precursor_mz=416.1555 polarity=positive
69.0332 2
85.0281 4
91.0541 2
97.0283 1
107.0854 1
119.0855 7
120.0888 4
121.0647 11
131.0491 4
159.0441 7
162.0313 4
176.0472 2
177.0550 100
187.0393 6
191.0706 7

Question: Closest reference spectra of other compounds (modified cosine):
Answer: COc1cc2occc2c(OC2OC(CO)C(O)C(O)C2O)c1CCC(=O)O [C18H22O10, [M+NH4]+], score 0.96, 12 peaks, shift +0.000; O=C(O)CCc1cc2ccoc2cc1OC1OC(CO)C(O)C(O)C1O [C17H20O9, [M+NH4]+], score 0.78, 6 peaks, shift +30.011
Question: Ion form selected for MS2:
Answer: [M+NH4]+
Question: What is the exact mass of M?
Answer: 398.1213
Question: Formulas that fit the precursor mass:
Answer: C12H27Cl2F2N4O2P (0.0 ppm), C20H16F6N2 (-0.2 ppm), C12H21ClF2N8OS (+0.3 ppm), C18H22O10 (+0.9 ppm); 91 CHNOPSFCl formulas within 5 ppm
Question: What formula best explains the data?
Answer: C18H22O10
Question: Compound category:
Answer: Carbohydrates and carbohydrate conjugates
Question: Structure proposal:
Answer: C(=O)(O)CCc1cc2ccoc2c(OC)c1OC1OC(CO)C(O)C(O)C1O
Question: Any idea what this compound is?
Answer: Cnidioside B
Question: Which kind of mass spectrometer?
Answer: Orbitrap ID-X
Question: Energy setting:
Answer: 60% (normalized)
